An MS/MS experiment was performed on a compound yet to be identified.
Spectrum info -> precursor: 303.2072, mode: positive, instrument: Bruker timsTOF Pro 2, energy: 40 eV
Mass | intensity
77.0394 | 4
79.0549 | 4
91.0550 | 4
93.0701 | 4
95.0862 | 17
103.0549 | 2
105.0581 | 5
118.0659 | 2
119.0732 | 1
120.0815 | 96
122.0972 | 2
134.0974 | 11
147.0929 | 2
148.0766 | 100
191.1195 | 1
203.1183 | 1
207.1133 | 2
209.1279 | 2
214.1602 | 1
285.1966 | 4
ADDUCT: [M+H]+
NEUTRAL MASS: 302.1994
PRECURSOR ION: C18H27N2O2+
FRAGMENTS: 148.0766 C9H10NO+, 134.0974 C9H12N+, 120.0815 C8H10N+, 105.0581 C7H7N+, 95.0862 C7H11+, 93.0701 C7H9+, 79.0549 C6H7+, 77.0394 C6H5+
DIAGNOSTIC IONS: 77.0394 = phenyl
FORMULA: C18H26N2O2
RDBE: 7
GROUPS: amide, aniline nitrogen, benzene ring, morpholine
SMILES: CN(C)c1cccc(C(=O)N2CCOC3(CCCCC3)C2)c1
